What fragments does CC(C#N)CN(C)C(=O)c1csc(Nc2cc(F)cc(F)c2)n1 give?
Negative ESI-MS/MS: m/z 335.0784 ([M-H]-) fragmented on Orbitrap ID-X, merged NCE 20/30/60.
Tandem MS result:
strong (>30%): 153.0265 268.0357 [C11H8F2N3OS-] 335.0783 [C15H13F2N4OS-]
medium (5-30%): 57.9752 169.9876 177.0264 211.0142 [C9H5F2N2S-]
weak (<5%): 40.0188 [C2H2N-] 65.0141 128.0312 [C6H4F2N-] 149.9814 159.9871
